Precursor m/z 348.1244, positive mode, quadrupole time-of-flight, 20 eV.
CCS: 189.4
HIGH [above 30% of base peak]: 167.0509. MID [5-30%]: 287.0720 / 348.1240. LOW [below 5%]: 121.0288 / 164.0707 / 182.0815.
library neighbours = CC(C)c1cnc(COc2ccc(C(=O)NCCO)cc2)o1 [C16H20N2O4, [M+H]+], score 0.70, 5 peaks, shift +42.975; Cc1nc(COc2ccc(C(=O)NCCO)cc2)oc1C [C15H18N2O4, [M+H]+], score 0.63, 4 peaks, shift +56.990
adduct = [M+H]+
formula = C18H18FNO5
fragments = 287.0720 C16H12FO4+, 167.0509 C9H8FO2+
rdbe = 10
smiles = COC(=O)c1cc(F)ccc1COc1ccc(C(=O)NCCO)cc1
